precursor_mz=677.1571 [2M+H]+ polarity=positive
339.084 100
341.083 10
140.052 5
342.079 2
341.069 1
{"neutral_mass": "338.0759", "formula": "C15H18N2O3S2", "smiles": "Cc1csc(C(C)(C)NC(=O)c2cccc(S(C)(=O)=O)c2)n1", "instrument": "Bruker timsTOF Pro 2", "collision_energy": "20 eV", "ccs": "242.4"}
